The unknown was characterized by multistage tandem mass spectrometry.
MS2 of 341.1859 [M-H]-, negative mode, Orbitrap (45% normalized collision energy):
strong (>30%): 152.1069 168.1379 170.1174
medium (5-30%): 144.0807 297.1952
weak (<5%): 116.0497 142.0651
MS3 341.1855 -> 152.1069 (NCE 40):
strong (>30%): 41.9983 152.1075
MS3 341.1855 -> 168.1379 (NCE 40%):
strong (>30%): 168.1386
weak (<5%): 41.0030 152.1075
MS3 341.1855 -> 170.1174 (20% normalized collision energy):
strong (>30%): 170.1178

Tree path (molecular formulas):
C20H25N2O3- -(C11H11NO2)-> C9H14NO-
C20H25N2O3- -(C11H9NO)-> C9H16NO2-
Molecular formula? C20H26N2O3. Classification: Amino acids, peptides, and analogues. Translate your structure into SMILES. O=C(O)CC1(CNC(=O)CCc2c[nH]c3ccccc23)CCCCC1.
